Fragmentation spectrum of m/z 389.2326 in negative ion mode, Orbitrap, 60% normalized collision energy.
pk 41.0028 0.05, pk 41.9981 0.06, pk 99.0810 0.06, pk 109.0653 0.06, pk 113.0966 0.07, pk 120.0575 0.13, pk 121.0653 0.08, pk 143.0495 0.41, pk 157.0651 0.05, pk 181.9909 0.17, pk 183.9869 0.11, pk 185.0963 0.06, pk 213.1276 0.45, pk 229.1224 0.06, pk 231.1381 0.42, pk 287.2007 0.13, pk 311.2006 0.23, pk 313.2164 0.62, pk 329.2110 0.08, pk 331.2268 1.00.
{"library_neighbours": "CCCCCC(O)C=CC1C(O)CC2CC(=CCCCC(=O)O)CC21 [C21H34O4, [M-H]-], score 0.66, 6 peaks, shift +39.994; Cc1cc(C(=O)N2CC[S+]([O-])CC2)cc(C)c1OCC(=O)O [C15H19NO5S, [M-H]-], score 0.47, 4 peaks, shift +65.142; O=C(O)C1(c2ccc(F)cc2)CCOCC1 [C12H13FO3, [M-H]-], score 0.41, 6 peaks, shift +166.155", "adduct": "[M-H]-", "candidate_formulas": "C24H35FOS (+1.6 ppm), C23H34O5 (-1.9 ppm), C14H28F2N10O (-4.3 ppm), C19H35F5S (+4.9 ppm), C16H31F5N4O (-4.9 ppm); 22 CHNOPSFCl formulas within 5 ppm", "formula": "C23H34O5", "smiles": "CCCCCC(O)CCC1C(O)CC2Cc3c(cccc3OCC(=O)O)CC21", "name": "Treprostinil"}
